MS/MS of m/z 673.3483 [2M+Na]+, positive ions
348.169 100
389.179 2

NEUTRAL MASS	325.1790
FORMULA	C19H23N3O2
INSTRUMENT	Bruker timsTOF Pro 2
COLLISION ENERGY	stepped 20/40/60 eV
CCS	260.8
